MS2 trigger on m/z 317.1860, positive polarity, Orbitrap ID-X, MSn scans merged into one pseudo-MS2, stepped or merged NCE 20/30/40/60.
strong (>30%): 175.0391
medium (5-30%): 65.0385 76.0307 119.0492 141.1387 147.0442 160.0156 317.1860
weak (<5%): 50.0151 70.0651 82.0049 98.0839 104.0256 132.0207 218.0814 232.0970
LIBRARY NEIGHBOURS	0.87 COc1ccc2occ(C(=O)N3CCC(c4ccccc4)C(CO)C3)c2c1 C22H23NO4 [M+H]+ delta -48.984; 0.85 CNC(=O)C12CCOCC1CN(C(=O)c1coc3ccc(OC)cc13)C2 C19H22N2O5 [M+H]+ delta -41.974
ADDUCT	[M+H]+
CANDIDATE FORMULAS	C18H24N2O3 (+0.1 ppm), C13H27F3N2OS (-2.8 ppm), C13H24F4N2O2 (+4.2 ppm); 14 CHNOPSFCl formulas within 5 ppm
FORMULA	C18H24N2O3
FRAGMENTS	175.0391 C10H7O3+; 160.0156 C9H4O3+; 147.0442 C9H7O2+; 119.0492 C8H7O+; 65.0385 C5H5+
SMILES	COc1ccc2occ(C(=O)N3CCN(C)CC3C(C)C)c2c1
